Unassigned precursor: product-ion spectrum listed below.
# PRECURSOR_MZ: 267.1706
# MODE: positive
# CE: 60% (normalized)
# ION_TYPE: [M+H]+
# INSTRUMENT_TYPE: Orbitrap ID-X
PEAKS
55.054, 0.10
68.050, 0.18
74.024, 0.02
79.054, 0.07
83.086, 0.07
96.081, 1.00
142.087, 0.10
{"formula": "C14H22N2O3", "smiles": "O=C(O)C1C2CCC(C2)N1C(=O)NC1CCCCC1"}
